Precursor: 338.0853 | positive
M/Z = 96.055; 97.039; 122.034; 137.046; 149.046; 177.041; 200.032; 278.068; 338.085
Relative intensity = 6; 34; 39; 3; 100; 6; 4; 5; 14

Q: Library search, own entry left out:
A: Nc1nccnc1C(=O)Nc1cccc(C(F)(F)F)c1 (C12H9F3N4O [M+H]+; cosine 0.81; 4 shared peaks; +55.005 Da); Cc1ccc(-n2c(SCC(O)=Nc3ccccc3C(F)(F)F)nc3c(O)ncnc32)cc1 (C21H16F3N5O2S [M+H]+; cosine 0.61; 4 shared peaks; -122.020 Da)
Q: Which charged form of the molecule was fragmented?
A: [M+H]+
Q: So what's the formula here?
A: C14H10F3N5O2
Q: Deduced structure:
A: O=C(Cn1nc2ncccn2c1=O)Nc1ccccc1C(F)(F)F
Q: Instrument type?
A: Orbitrap ID-X
Q: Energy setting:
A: merged NCE 20/30/60
